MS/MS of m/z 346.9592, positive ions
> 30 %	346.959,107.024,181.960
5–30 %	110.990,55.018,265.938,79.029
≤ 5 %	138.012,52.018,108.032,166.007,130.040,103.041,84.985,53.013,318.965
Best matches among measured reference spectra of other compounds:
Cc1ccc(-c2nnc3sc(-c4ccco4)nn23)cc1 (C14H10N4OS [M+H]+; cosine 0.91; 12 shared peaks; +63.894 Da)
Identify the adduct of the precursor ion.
[M+H]+
Uncharged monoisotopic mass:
345.9524
Empirical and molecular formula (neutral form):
C13H7BrN4OS
Candidate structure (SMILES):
Brc1ccccc1-c1nnc2sc(-c3ccco3)nn12
Which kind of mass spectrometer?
Orbitrap ID-X
CE:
NCE 20/45/60 merged
